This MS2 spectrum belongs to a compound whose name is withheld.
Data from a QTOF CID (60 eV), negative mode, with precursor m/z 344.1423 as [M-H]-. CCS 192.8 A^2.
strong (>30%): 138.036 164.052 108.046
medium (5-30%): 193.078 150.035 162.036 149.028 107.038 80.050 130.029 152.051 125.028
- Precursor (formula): C18H19FN3O3-
- Give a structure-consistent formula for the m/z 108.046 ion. C6H6NO-
- Formula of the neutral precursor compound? C18H20FN3O3
- Functional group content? amide, phenol, methoxy, aniline nitrogen, benzene ring, pyridine, piperazine
- Output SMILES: O(C)c1cc(N2CCN(C(=O)c3cc(C)nc(O)c3)CC2)ccc1F
